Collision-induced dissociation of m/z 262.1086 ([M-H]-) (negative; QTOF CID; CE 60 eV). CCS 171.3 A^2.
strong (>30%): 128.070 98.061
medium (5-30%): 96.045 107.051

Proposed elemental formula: C14H17NO4
Assigned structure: O=C(O)c1cccc(CNC(=O)C2CCCOC2)c1
